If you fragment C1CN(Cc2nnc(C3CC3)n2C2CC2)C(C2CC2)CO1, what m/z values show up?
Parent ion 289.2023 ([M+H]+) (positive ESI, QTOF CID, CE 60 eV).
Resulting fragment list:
mz,intensity
69.070,6
70.029,6
72.045,7
79.054,5
81.045,100
82.065,5
84.044,5
85.052,57
86.060,25
98.060,32
110.096,12
140.107,9
Ion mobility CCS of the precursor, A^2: 169.8
